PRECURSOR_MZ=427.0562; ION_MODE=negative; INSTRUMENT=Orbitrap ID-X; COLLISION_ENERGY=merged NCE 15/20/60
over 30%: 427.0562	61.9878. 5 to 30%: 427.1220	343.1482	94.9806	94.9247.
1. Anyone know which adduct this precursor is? [M+Cl]-
2. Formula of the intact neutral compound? C18H20N2O4S2
3. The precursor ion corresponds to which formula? C18H20ClN2O4S2-
4. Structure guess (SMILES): CS(=O)(=O)c1csc(C(=O)N2CCC(NC(=O)c3ccccc3)CC2)c1
